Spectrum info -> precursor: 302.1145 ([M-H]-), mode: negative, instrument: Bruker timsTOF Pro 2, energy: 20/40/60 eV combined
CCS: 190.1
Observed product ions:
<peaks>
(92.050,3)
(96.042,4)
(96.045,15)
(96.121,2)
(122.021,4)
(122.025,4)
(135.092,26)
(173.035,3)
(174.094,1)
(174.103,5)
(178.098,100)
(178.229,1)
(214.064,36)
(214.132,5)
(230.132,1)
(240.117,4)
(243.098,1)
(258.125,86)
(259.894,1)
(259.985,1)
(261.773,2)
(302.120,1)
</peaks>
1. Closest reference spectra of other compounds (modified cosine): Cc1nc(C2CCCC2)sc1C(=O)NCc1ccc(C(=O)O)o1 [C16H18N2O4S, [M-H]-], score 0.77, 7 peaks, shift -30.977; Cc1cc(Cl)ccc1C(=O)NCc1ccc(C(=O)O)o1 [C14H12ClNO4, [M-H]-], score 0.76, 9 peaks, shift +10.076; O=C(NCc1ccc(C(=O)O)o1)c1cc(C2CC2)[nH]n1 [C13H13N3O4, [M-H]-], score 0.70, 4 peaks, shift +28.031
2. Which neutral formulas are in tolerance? C15H17N3O4 (-0.4 ppm), C10H20F3N3O2S (-3.5 ppm), C8H14F5N7 (-4.3 ppm); 36 CHNOPSFCl formulas within 10 ppm
3. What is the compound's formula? C15H17N3O4
4. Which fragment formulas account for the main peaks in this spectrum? 258.125 C14H16N3O2-; 178.098 C9H12N3O-; 135.092 C8H11N2-
5. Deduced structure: O=C(O)c1ccc(CNC(=O)c2cnc(C)nc2C(C)C)o1
